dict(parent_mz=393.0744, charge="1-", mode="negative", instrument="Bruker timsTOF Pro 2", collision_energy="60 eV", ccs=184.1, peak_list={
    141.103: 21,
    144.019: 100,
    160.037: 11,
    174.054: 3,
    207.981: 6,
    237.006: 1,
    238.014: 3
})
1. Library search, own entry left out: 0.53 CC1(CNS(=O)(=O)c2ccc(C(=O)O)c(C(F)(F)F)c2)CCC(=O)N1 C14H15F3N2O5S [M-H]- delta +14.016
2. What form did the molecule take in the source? [M-H]-
3. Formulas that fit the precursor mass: C15H17F3N2O5S (+1.6 ppm), C13H22F3O6PS (-2.5 ppm), C12H13F3N6O6 (-8.1 ppm); 211 CHNOPSFCl formulas within 10 ppm
4. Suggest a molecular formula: C15H17F3N2O5S
5. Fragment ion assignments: 207.981 C7H3F3O2S-; 144.019 C7H3F3-; 141.103 C7H13N2O-
6. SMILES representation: CN(C1(C(N)=O)CCCC1)S(=O)(=O)c1ccc(C(=O)O)c(C(F)(F)F)c1
